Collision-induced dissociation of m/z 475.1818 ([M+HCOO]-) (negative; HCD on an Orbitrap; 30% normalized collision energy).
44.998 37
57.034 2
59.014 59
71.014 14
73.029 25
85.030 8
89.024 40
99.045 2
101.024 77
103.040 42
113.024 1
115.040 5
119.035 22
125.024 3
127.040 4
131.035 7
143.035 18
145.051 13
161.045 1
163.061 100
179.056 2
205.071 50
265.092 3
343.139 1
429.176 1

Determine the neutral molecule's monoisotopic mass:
430.1839
Proposed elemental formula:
C20H30O10
Name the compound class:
Organooxygen compounds / Carbohydrates and carbohydrate conjugates
SMILES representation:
CC1OC(OCC2OC(OCCc3ccccc3)C(O)C(O)C2O)C(O)C(O)C1O
Exam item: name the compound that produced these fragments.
2-Phenylethyl D-rutinoside
What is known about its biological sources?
Atractylodes lancea, Atractylodes japonica
